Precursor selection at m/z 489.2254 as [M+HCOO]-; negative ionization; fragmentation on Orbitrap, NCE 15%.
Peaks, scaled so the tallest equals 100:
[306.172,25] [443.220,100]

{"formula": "C25H28N6O2", "smiles": "Cc1noc(C)c1CC(=O)N1CCCC2(C1)Nc1cccnc1N=C2NCc1ccccc1"}
